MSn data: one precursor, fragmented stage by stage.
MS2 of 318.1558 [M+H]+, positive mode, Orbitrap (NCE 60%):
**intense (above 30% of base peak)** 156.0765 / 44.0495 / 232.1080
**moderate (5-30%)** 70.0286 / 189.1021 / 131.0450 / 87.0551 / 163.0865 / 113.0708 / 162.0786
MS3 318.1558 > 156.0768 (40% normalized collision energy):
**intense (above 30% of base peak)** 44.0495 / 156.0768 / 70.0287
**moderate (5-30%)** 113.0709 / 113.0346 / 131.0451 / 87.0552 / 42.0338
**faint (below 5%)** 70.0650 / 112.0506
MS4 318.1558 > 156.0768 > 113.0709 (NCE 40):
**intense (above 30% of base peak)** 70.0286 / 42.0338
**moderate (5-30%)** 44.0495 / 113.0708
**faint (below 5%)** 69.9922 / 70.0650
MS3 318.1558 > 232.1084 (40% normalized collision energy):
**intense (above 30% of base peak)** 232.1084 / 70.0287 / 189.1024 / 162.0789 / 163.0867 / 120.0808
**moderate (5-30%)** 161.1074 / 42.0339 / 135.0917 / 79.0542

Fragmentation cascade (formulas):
C15H20N5O3+ -(C9H10N2O)-> C6H10N3O2+ -(CHNO)-> C5H9N2O+
C15H20N5O3+ -(C3H6N2O)-> C12H14N3O2+
{"formula": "C15H19N5O3", "smiles": "Cc1nn(CCNC(=O)N2CCNC2=O)c(C)c1-c1ccco1"}
